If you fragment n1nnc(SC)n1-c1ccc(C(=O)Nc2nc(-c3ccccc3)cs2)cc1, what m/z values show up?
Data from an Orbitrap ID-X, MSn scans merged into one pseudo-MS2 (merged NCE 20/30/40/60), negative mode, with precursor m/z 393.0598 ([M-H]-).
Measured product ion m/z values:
abundant, > 30 % | 70.983	174.025 [C9H6N2S-]	185.047
less abundant, 5–30 % | 133.012	142.041	173.018 [C9H5N2S-]	318.057	393.059 [C18H13N6OS2-]
